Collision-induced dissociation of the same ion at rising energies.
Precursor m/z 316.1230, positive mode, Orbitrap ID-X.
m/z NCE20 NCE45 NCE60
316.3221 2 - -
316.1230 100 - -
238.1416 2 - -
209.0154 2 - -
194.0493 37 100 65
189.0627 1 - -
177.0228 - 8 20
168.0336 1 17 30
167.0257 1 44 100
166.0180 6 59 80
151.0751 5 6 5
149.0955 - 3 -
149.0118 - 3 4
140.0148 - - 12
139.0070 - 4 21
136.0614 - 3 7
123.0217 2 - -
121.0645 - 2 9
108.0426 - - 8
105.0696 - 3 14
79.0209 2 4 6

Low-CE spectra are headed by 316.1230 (C15H18N5OS+); high-CE spectra are headed by 167.0257 (C5H5N5S+).
- What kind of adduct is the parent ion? [M+H]+
- What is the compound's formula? C15H17N5OS
- State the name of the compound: 8-{[2-(3,4-dimethylphenoxy)ethyl]sulfanyl}-9H-purin-6-ylamine
- Translate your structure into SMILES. c1cc(OCCSc2nc3ncnc(N)c3[nH]2)cc(C)c1C
